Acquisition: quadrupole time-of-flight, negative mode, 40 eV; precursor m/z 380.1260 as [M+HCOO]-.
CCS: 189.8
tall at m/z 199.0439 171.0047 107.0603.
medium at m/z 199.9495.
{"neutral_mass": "335.1304", "formula": "C16H21N3O3S", "rdbe": "8", "groups": "sulfonamide; benzene ring; pyrazole", "smiles": "CCOc1ccc(S(=O)(=O)N2Cc3c[nH]nc3C(C)C2)cc1C"}
